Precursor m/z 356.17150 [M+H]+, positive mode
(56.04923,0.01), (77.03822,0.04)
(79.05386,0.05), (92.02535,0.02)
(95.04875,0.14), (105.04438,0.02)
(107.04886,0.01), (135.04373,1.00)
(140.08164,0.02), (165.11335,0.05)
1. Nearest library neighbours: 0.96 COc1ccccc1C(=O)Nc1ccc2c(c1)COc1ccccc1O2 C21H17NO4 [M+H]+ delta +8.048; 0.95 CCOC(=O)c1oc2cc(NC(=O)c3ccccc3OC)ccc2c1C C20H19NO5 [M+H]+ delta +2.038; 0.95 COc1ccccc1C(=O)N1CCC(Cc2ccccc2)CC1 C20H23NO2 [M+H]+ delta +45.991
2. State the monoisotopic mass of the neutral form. 355.1644
3. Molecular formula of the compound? C18H21N5O3
4. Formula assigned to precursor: C18H22N5O3+
5. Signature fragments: 135.04373 = methylenedioxybenzyl or methoxybenzoyl, 77.03822 = phenyl
6. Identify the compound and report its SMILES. COc1ccccc1C(=O)NCC(=O)N1CCn2c(nnc2C2CC2)C1
7. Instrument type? Orbitrap ID-X
8. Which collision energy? 60% (normalized)
